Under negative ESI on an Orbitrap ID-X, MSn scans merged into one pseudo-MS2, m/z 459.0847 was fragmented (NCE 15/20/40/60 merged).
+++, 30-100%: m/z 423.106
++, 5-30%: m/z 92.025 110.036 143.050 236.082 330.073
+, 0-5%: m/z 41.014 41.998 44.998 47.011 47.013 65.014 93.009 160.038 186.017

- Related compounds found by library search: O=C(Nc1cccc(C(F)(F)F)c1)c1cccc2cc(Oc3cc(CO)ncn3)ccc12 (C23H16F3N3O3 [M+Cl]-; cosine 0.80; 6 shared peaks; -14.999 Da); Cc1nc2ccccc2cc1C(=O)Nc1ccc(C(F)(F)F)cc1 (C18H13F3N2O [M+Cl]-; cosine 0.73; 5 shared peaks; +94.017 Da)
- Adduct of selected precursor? [M+Cl]-
- Which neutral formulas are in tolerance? C22H15F3N4O2 (+1.4 ppm), C13H26FO12P (+1.7 ppm), C13H22Cl2N8O4 (+2.8 ppm), C24H16N4O4 (-4.4 ppm); 122 CHNOPSFCl formulas within 5 ppm
- Which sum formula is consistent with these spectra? C22H15F3N4O2
- Formula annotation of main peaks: 423.106 C22H14F3N4O2-, 236.082 C14H10N3O-, 143.050 C10H7O-, 110.036 C4H4N3O-, 92.025 C4H2N3-
- What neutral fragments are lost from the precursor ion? ClH (hydrogen chloride) to 423.106
- Total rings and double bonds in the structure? 16
- Give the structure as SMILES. c1(C(F)(F)F)cccc(NC(=O)c2cccc3cc(Oc4ccnc(N)n4)ccc23)c1
